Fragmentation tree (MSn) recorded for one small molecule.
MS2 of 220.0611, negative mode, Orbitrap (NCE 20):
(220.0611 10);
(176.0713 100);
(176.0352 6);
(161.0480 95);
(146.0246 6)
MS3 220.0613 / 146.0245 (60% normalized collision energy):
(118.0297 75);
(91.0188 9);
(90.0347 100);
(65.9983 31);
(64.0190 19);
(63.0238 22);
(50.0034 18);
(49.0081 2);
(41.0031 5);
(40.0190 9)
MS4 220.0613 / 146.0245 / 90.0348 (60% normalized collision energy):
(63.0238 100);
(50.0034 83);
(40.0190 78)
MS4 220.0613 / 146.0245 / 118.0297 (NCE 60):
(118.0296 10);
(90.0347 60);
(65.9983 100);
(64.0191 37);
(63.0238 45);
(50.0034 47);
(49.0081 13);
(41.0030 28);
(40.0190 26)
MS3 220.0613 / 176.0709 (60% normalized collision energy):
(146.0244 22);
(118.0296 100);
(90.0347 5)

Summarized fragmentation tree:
C11H10NO4-, minus C3H6O2 gives C8H4NO2-, minus C2O2 gives C6H4N-
C11H10NO4-, minus C3H6O2 gives C8H4NO2-, minus CO gives C7H4NO-
C11H10NO4-, minus CO2 gives C10H10NO2-
What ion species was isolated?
[M-H]-
Composition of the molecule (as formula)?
C11H11NO4
Compound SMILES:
[nH]1c(C(=O)O)cc2cc(OC)cc(OC)c12
Name:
5,7-dimethoxy-1H-indole-2-carboxylic Acid
